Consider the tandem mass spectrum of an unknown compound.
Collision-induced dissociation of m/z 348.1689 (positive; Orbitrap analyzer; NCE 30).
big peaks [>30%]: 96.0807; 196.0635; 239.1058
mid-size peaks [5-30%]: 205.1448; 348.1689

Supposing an [M+H]+ ion, M works out to 348.1689 - 1.0073 = 347.1616 Da.
There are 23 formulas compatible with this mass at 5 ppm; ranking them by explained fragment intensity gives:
C14H18FN9O -0.6 ppm, 100%
C16H22ClN7 -2.6 ppm, 100%
C13H25N5O4S -3.2 ppm, 100%
C11H19F2N9O2 -3.9 ppm, 100%
Coverage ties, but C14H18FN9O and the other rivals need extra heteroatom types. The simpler C16H22ClN7 is right (-2.6 ppm; RDBE 9).
Fragments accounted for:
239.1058 C11H16ClN4+, loss of C5H7N3
205.1448 C11H17N4+, loss of C5H6ClN3
196.0635 C9H11ClN3+, loss of C7H12N4
96.0807 C6H10N+, loss of C10H13ClN6
Which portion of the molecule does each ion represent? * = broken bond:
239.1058 *CN1CCC(N(C)c2ncc(Cl)cn2)CC1
205.1448 *C1CCN(Cc2nnc3n2CCC3)CC1
96.0807 *CN1CCC(*)CC1
The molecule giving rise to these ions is CN(c1ncc(Cl)cn1)C1CCN(Cc2nnc3n2CCC3)CC1 (C16H22ClN7).
